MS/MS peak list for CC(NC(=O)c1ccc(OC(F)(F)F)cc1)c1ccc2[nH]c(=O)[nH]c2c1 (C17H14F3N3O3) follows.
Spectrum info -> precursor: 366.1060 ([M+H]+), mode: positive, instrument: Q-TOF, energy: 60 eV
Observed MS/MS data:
s over 30% | 133.0772, 161.0717, 162.0671
m 5 to 30% | 91.0543 [C7H7+], 106.0656, 116.0499 [C8H6N+], 118.0654 [C8H8N+], 119.0735 [C8H9N+], 132.0669, 134.0484, 135.0552 [C7H7N2O+], 143.0624
